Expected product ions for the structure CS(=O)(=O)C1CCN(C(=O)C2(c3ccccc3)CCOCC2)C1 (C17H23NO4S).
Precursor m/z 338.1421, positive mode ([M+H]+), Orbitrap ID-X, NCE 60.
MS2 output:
- +++ over 30%: 91.0539 [C7H7+] 131.0854 [C10H11+] 105.0696 [C8H9+] 117.0697 [C9H9+]
- ++ 5 to 30%: 103.0540 [C8H7+] 143.0855 [C11H11+] 128.0619 [C10H8+] 150.0583 [C5H12NO2S+]
